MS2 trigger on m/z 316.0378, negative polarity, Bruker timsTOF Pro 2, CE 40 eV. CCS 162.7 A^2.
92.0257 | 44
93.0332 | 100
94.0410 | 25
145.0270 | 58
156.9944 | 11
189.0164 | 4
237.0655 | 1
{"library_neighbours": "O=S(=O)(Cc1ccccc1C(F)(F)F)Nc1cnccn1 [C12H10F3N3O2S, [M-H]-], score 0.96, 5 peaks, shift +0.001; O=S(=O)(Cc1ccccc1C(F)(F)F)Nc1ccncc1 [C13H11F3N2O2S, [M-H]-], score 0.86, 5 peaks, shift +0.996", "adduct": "[M-H]-", "formula": "C12H10F3N3O2S", "groups": "sulfonamide, benzene ring, trifluoromethyl", "smiles": "O=S(=O)(Cc1cccc(C(F)(F)F)c1)Nc1cnccn1"}
